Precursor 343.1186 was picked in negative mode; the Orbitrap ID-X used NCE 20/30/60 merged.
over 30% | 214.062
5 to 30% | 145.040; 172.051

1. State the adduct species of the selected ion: [M-H]-
2. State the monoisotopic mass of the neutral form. 344.1273
3. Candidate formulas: C15H16F4N4O (-0.4 ppm), C14H23F3O4S (-3.0 ppm), C20H16N4O2 (-4.2 ppm); 39 CHNOPSFCl formulas within 5 ppm
4. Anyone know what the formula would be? C20H16N4O2
5. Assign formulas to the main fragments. 214.062 C11H8N3O2-; 172.051 C9H6N3O-; 145.040 C8H5N2O-
6. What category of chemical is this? Diazanaphthalenes / Benzodiazines
7. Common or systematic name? Glyantrypine
8. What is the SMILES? O=C1NCc2nc3ccccc3c(=O)n2C1Cc1c[nH]c2ccccc12
